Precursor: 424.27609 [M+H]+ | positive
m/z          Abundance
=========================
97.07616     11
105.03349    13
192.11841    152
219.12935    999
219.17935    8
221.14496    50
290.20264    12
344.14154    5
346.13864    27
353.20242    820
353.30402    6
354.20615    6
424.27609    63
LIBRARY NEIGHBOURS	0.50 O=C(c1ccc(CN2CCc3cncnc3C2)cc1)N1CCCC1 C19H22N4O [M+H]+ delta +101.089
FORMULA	C26H34FN3O
FRAGMENTS	353.20242 C22H26FN2O+; 221.14496 C13H18FN2+; 219.12935 C13H16FN2+; 192.11841 C12H15FN+
SMILES	c1(F)ccc(C(CN2CCN(CC(C)C(=O)c3ccccc3)CC2)N2CCCC2)cc1
INSTRUMENT	Orbitrap ID-X
COLLISION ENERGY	NCE 20
